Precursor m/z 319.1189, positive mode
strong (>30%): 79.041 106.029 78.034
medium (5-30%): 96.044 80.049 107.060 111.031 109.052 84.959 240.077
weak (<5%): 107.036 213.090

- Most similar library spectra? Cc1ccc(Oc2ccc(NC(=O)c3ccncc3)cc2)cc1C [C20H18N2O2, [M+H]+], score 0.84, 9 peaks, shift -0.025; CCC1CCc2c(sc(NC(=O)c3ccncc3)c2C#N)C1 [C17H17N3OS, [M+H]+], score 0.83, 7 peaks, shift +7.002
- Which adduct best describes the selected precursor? [M+H]+
- Deduce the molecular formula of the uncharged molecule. C18H14N4O2
- Going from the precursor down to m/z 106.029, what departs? C12H11N3O
- Proposed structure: O=C(Nc1ccccc1NC(=O)c1ccncc1)c1ccncc1
- Compound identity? N,N'-(1,2-Phenylene)diisonicotinamide
- MS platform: Orbitrap ID-X
- Which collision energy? NCE 60%
